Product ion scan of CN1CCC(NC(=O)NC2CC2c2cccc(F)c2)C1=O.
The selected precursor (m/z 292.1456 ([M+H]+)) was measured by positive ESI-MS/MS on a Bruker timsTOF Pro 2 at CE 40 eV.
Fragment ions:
INTENSE (> 30 %):
115.087
MODERATE (5–30 %):
87.092 / 98.060 / 113.070 / 135.061
FAINT (≤ 5 %):
97.075 / 109.045 / 133.044 / 141.065 / 152.084
Ion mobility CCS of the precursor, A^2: 165.9
